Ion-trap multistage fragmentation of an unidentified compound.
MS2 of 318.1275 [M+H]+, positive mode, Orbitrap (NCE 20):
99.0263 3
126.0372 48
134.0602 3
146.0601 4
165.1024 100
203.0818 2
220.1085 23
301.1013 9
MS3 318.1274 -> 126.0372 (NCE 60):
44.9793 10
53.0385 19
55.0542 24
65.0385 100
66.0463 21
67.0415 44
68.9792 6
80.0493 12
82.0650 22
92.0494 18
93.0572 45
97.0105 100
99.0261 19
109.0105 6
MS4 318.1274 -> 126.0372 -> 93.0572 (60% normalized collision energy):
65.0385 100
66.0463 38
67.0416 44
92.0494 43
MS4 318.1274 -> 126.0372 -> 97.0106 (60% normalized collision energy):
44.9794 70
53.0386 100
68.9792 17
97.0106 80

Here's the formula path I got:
C16H20N3O2S+ -(C10H12N2O2)-> C6H8NS+ -(HS)-> C6H7N+
C16H20N3O2S+ -(C10H12N2O2)-> C6H8NS+ -(CH3N)-> C5H5S+
- Best-fit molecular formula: C16H19N3O2S
- Output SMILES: CNC(=O)c1ccc(NC(=O)C(N)Cc2cccs2)c(C)c1
